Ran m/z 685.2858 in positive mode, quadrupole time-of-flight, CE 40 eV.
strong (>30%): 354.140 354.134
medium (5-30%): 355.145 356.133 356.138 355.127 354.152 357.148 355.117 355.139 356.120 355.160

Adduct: [2M+Na]+
Neutral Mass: 331.1467
Formula: C16H21N5OS
